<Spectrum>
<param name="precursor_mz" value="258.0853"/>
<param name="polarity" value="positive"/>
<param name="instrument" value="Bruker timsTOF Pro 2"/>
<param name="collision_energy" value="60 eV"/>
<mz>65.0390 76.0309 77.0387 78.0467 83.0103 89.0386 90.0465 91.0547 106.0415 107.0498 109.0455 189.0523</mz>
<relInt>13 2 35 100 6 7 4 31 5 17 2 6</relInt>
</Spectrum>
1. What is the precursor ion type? [M+H]+
2. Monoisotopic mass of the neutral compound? 257.0776
3. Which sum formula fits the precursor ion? C11H11F3N3O+
4. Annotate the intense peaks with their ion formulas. 189.0523 C9H8F3O+, 107.0498 C7H7O+, 91.0547 C7H7+, 89.0386 C7H5+, 83.0103 C2H2F3+, 77.0387 C6H5+, 65.0390 C5H5+
5. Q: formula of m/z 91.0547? C7H7+
6. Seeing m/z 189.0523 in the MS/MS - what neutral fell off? C2H3N3
7. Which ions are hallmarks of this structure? 91.0547 = benzyl/tropylium; 77.0387 = phenyl
8. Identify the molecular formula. C11H10F3N3O
9. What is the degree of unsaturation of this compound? 7
10. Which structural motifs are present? benzene ring; trifluoromethyl
11. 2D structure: FC(F)(F)COc1cccc(Cn2ccnn2)c1
